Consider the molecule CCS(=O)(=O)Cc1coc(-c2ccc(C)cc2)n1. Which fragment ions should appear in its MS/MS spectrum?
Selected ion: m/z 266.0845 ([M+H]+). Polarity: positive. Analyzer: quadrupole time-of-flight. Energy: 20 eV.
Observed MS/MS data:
172.076 100 C11H10NO+
117.070 31
144.081 26 C10H10N+
266.085 20 C13H16NO3S+
CCS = 157.6
